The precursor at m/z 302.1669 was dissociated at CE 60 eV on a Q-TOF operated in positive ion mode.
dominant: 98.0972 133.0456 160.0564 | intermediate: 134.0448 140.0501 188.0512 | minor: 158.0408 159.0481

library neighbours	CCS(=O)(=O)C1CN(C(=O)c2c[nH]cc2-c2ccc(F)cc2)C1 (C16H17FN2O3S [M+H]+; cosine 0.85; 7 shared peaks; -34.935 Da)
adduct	[M+H]+
formula	C17H20FN3O
fragments	188.0512 C11H7FNO+, 160.0564 C10H7FN+, 98.0972 C6H12N+
smiles	NCC1CCN(C(=O)c2c[nH]cc2-c2ccc(F)cc2)CC1
